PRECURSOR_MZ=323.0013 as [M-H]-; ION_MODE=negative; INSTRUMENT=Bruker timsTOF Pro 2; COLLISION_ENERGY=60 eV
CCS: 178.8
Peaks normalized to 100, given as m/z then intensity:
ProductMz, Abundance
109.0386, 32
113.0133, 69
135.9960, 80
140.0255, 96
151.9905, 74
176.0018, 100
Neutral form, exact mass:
324.0084
Which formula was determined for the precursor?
C12H8ClN4O3S-
What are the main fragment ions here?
135.9960 C7H3ClN-
Peak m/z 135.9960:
C7H3ClN-
The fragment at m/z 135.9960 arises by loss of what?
C5H5N3O3S
Formula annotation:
C12H9ClN4O3S
RDBE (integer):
10
Which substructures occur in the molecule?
nitrile; sulfonamide; benzene ring; aryl chloride
Write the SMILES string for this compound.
O=S(=O)(Nc1noc(C2CC2)n1)c1ccc(C#N)cc1Cl
Compound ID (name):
2-chloro-4-cyano-N-(5-cyclopropyl-1,2,4-oxadiazol-3-yl)benzene-1-sulfonamide
